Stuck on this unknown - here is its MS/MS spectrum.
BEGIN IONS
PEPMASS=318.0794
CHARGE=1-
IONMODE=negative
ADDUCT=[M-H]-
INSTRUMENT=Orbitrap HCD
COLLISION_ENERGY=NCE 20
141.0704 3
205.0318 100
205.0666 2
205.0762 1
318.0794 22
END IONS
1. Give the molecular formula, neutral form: C16H17NO4S
2. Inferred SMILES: Cc1ccc(S(=O)(=O)N2CCCC2C(=O)O)c2ccccc12
